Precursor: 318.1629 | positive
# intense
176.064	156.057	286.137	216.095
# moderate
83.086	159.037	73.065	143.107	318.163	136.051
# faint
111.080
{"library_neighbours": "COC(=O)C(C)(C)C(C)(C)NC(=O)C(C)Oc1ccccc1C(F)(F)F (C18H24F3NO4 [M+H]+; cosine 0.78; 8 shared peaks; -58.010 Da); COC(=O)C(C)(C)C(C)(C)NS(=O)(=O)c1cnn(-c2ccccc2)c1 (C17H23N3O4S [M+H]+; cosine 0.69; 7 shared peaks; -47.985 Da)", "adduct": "[M+H]+", "candidate_formulas": "C14H21F2N3O3 (+1.7 ppm), C12H23F4N3S (+2.3 ppm), C10H20FN9S (+3.1 ppm), C9H24FN5O4S (+7.3 ppm); 31 CHNOPSFCl formulas within 10 ppm", "formula": "C14H21F2N3O3", "fragments": "286.137 C13H18F2N3O2+; 216.095 C9H12F2N3O+; 176.064 C6H8F2N3O+; 159.037 C6H5F2N2O+; 83.086 C6H11+", "name": "methyl 3-{[5-(difluoromethyl)-1-methyl-1H-pyrazol-4-yl]formamido}-2,2,3-trimethylbutanoate", "smiles": "COC(=O)C(C)(C)C(C)(C)NC(=O)c1cnn(C)c1C(F)F", "instrument": "Bruker timsTOF Pro 2", "collision_energy": "20 eV", "ccs": "165.7"}
